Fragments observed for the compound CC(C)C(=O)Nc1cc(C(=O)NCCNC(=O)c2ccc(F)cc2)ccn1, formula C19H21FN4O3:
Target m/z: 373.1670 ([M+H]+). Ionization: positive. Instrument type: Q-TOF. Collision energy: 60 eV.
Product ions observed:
74.016=4;75.023=7 C6H3+;93.045=4 C5H5N2+;95.030=70 C6H4F+;121.040=4;123.025=100 C7H4FO+;136.088=3;138.067=5 C6H8N3O+;145.046=3;163.097=2 C8H11N4+;164.083=5;165.083=3 C9H10FN2+;166.068=4 C9H9FNO+
CCS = 196.4
